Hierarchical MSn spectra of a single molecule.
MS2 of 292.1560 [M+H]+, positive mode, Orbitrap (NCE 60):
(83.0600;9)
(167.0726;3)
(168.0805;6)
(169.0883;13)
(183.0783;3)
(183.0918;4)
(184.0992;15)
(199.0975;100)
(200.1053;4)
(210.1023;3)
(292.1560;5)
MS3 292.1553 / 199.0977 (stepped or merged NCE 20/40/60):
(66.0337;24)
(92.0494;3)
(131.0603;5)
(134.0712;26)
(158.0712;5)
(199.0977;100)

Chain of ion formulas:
C17H18N5+, minus C6H7N gives C11H11N4+
Question: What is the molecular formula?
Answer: C17H17N5
Question: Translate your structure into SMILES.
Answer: c1(N)cc(C)nc(Nc2ccc(Nc3ccccc3)cc2)n1
